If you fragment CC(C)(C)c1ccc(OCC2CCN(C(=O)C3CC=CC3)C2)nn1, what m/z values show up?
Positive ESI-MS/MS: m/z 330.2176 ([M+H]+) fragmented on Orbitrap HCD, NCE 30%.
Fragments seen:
330.2175 <6> [C19H28N3O2+];
236.1758 <24> [C13H22N3O+];
178.1226 <23> [C11H16NO+];
153.1022 <4> [C8H13N2O+];
110.0600 <3> [C6H8NO+];
84.0806 <100> [C5H10N+];
67.0541 <4> [C5H7+];
56.0494 <3> [C3H6N+]
